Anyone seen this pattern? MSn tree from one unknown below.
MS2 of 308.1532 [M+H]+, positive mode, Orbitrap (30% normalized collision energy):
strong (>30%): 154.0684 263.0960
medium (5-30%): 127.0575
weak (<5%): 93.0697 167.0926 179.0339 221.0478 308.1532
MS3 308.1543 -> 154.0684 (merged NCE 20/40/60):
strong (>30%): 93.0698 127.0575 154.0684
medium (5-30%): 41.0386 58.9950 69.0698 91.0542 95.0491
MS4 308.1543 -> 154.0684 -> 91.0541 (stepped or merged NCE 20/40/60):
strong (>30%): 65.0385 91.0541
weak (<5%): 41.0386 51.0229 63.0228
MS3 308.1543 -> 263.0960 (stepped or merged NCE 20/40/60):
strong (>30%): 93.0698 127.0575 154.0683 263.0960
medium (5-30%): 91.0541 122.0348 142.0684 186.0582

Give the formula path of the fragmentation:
C14H22N5OS+ -(C6H10N4O)-> C8H12NS+
C14H22N5OS+ -(C2H7N)-> C12H15N4OS+
So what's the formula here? C14H21N5OS. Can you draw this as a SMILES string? CN(C)C(=O)c1cn[nH]c1NCc1ncc(C(C)(C)C)s1.
